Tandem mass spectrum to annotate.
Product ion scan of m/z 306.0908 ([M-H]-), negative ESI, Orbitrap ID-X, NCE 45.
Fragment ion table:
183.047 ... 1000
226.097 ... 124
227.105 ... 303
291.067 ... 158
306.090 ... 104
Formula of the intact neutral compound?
C14H17N3O3S
Structural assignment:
O=S(=O)(NCc1ccc(-c2ccco2)nc1)N1CCCC1
